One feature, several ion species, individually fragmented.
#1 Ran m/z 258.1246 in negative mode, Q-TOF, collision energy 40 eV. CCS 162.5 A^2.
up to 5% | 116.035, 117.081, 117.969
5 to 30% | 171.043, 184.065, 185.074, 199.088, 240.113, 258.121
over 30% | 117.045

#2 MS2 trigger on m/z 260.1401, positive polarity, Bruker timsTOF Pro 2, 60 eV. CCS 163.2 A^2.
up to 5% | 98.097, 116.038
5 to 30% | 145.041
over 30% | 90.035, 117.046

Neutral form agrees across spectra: 259.1319 from 258.1246 as [M-H]-; 259.1328 from 260.1401 as [M+H]+.
Formula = C14H17N3O2
Fragments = from the [M+H]+ precursor, 145.041 C8H5N2O+, 117.046 C7H5N2+
Smiles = CC1C(O)CCCN1C(=O)c1cc2cccnc2[nH]1
